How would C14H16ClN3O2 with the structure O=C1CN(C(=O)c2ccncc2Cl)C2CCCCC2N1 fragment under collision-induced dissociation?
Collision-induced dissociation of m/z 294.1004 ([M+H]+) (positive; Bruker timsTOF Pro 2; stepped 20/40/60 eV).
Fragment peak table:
78.0342 87 C5H4N+
81.0701 77 C6H9+
98.0967 75 C6H12N+
113.0030 115
114.0108 526 C5H5ClN+
115.0070 71
139.9903 69 C6H3ClNO+
153.1027 35 C8H13N2O+
169.0170 103 C7H6ClN2O+
294.1007 999 C14H17ClN3O2+
Ion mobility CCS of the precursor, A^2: 173.2
